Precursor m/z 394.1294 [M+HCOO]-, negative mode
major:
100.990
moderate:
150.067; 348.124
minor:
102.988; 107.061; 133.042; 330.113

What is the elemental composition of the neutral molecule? C16H20ClN5O2. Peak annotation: 348.124 C16H19ClN5O2-; 330.113 C16H17ClN5O-; 150.067 C7H8N3O-; 107.061 C6H7N2-; 100.990 C3H2ClN2-. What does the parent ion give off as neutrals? CH2O2 (formic acid from the adduct) to 348.124. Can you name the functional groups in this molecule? amide, alcohol, pyrazole, pyrimidine, aryl chloride. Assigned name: rac-N-[(1R,2R)-4-[(4-chloro-1H-pyrazol-1-yl)methyl]-2-hydroxycyclopentyl]-3-(pyrimidin-5-yl)propanamide. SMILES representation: O=C(CCc1cncnc1)NC1CC(Cn2cc(Cl)cn2)CC1O. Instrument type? Bruker timsTOF Pro 2. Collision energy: 40 eV. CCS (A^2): 203.8.
